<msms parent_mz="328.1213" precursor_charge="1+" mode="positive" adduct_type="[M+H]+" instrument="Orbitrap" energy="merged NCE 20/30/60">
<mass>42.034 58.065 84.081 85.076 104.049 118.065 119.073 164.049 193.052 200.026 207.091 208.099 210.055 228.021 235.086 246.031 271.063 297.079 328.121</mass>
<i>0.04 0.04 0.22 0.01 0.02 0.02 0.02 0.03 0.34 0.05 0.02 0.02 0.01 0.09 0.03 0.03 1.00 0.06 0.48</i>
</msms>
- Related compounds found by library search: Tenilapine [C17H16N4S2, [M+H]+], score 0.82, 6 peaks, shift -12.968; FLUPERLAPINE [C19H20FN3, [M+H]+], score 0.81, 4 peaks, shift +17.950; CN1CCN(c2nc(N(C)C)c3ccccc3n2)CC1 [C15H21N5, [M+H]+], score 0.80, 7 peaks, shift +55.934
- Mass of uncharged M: 327.1138
- Which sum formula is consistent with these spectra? C18H18ClN3O
- Fragment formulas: 271.063 C15H12ClN2O+, 193.052 C10H10ClN2+, 84.081 C5H10N+
- Which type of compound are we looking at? Organoheterocyclic compounds > Benzoxazepines > Dibenzoxazepines
- Which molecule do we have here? loxapine
- Suggested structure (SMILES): CN1CCN(C2=Nc3ccccc3Oc3ccc(Cl)cc32)CC1
